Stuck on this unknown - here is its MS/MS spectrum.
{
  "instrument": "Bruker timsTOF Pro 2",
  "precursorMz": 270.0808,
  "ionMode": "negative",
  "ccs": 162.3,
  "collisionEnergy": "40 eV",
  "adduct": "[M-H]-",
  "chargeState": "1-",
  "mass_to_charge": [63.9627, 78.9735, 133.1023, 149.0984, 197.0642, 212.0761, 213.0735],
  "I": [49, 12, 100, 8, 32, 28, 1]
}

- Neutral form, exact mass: 271.0878
- Formula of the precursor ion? C12H16NO4S-
- Any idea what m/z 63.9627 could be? O2S-
- Formula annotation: C12H17NO4S
- Sum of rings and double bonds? 5
- What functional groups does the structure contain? carboxylic acid, sulfonamide, benzene ring
- Give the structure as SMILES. Cc1cc(C)c(C)c(S(=O)(=O)NCC(=O)O)c1C
- Substance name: 2-(2,3,5,6-tetramethylbenzenesulfonamido)acetic acid
